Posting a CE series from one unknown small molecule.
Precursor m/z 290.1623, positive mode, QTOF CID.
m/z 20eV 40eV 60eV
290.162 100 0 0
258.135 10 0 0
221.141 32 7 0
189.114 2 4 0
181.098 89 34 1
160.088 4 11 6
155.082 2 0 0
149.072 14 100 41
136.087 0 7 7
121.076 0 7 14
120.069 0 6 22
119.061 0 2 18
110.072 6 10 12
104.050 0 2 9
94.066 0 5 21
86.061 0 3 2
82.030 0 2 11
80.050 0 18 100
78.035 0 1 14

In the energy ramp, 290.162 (C14H20N5O2+) starts as the base peak and 80.050 (C5H6N+) ends as it.
adduct: [M+H]+
fragments: 258.135 C13H16N5O+; 221.141 C11H17N4O+; 181.098 C9H13N2O2+; 160.088 C9H10N3+; 149.072 C8H9N2O+; 121.076 C7H9N2+; 120.069 C7H8N2+; 119.061 C7H7N2+
formula: C14H19N5O2
smiles: COC1CC(c2nc(C3CC3)n[nH]2)N(Cc2ccon2)C1
